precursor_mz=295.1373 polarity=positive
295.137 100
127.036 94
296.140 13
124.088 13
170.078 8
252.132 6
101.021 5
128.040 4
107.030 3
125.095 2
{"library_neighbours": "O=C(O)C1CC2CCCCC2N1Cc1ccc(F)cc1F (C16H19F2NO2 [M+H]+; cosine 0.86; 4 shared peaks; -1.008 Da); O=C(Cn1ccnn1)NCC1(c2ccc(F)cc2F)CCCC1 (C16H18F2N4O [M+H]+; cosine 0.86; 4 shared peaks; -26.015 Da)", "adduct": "[M+H]+", "neutral_mass": "294.1292", "candidate_formulas": "C14H16F2N4O (+2.7 ppm), C12H21F2N2O2P (-2.9 ppm), C17H15FN4 (+6.6 ppm); 26 CHNOPSFCl formulas within 10 ppm", "formula": "C14H16F2N4O", "fragments": "252.132 C13H16F2N3+, 170.078 C9H10F2N+, 127.036 C7H5F2+", "smiles": "Nc1nnc(C2CCCN(Cc3c(F)cccc3F)C2)o1", "instrument": "Bruker timsTOF Pro 2", "collision_energy": "20/40/60 eV combined"}
